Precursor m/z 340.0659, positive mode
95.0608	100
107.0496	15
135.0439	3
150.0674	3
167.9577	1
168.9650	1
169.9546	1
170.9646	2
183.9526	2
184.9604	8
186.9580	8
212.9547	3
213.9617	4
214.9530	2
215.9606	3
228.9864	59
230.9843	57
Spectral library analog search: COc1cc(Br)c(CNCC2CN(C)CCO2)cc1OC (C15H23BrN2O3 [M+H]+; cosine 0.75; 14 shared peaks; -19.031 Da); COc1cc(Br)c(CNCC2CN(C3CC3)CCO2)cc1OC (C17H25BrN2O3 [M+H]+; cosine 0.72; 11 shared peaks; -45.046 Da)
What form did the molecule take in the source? [M+H]+
So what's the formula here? C14H18BrN3O2
Assigned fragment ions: 228.9864 C9H10BrO2+, 107.0496 C7H7O+, 95.0608 C5H7N2+
Name: [(2-bromo-4,5-dimethoxyphenyl)methyl][(1-methyl-1H-pyrazol-4-yl)methyl]amine
Inferred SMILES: COc1cc(Br)c(CNCc2cnn(C)c2)cc1OC
Instrument: Bruker timsTOF Pro 2
Collision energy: 40 eV
CCS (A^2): 173.3
